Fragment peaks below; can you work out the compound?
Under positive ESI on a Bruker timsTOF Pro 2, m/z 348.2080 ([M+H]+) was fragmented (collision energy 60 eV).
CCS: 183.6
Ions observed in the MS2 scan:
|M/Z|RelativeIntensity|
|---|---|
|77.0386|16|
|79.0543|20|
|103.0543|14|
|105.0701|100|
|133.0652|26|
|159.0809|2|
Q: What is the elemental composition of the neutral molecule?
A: C22H25N3O
Q: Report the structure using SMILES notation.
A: c1(C)cccc(C)c1C(=O)N1CCCC(c2nc3cc(C)ccc3[nH]2)C1
